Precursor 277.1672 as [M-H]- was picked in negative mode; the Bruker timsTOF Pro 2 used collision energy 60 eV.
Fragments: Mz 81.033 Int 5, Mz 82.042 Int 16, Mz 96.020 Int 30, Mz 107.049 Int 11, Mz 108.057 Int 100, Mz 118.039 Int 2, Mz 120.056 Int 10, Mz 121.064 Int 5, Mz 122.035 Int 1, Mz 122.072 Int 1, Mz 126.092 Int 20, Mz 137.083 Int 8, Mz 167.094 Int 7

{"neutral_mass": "278.1743", "formula": "C14H22N4O2", "fragments": "126.092 C7H12NO-; 108.057 C5H6N3-; 96.020 C3H2N3O-", "groups": "amide", "name": "3,3-dimethyl-N-{[(2S,3S)-2-(1H-1,2,4-triazol-5-yl)oxolan-3-yl]methyl}cyclobutane-1-carboxamide", "smiles": "CC1(C)CC(C(=O)NCC2CCOC2c2ncn[nH]2)C1"}
